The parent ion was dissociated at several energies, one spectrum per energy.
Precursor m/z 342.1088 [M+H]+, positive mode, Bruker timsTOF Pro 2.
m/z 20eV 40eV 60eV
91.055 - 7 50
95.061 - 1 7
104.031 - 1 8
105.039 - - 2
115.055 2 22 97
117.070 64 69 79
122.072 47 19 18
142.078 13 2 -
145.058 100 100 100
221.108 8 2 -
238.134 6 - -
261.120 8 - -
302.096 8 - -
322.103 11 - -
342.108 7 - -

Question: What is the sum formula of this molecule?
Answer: C15H17F2N3O2S
Question: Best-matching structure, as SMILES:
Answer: Cn1cc(C(F)F)c(CNS(=O)(=O)C2Cc3ccccc3C2)n1
